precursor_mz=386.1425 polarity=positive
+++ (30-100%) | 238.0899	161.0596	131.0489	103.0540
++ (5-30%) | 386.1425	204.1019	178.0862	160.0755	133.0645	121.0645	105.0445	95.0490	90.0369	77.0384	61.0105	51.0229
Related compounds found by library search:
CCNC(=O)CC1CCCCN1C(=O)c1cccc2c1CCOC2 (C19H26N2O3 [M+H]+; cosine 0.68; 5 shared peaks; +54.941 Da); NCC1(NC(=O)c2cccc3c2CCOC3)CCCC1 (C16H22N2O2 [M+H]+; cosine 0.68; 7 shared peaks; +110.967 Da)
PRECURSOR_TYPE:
[M+H]+
Formula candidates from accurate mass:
C21H23NO4S (+1.2 ppm), C16H21ClF5N3 (+2.1 ppm), C16H24ClN5O2S (+3.4 ppm); 55 CHNOPSFCl formulas within 5 ppm
Q: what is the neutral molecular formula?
C21H23NO4S
Groups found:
amide, methoxy, thioether, benzene ring
Structure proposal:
COc1ccccc1CC(=O)N1CCSC(c2ccc3c(c2)OCO3)CC1
Which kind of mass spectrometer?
Orbitrap ID-X, MSn scans merged into one pseudo-MS2
Energy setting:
stepped or merged NCE 20/30/40/60
